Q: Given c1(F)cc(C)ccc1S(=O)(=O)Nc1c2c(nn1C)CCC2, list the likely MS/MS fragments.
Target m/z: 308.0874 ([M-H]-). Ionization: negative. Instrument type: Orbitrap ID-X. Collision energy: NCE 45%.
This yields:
```text
{109.045, 100} C7H6F-
{235.054, 30}
{240.114, 30}
{173.007, 23} C7H6FO2S-
{63.962, 20} O2S-
{308.087, 15} C14H15FN3O2S-
{261.070, 14} C13H13N2O2S-
{136.088, 13} C7H10N3-
{245.038, 9} C12H9N2O2S-
{288.081, 9} C14H14N3O2S-
{259.054, 7} C13H11N2O2S-
{244.125, 6}
{273.058, 4} C13H11N3O2S-
{125.040, 4}
{134.072, 4} C7H8N3-
{194.072, 3}
```
